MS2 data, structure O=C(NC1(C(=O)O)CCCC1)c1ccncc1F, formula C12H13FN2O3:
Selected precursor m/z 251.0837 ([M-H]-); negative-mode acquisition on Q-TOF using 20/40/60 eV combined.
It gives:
strong (>30%): 96.026 [C5H3FN-] 187.088 [C11H11N2O-] 251.084 [C12H12FN2O3-]
medium (5-30%): 76.019 [C5H2N-] 158.049 [C9H6N2O-]
weak (<5%): 78.035 [C5H4N-] 159.056 [C9H7N2O-] 207.094 [C11H12FN2O-]
